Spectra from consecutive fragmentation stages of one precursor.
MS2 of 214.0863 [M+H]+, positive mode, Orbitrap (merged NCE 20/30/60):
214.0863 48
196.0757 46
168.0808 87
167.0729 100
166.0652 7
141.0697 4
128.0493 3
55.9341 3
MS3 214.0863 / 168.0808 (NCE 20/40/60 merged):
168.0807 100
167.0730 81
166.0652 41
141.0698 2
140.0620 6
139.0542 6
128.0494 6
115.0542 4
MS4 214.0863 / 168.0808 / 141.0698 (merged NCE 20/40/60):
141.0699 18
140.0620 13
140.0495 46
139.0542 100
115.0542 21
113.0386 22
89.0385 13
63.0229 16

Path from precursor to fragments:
C13H12NO2+, minus CH2O2 gives C12H10N+, minus CHN gives C11H9+
FORMULA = C13H11NO2
SMILES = O=C(O)C1(c2nccc3ccccc23)CC1
NAME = 1-(isoquinolin-1-yl)cyclopropane-1-carboxylic acid
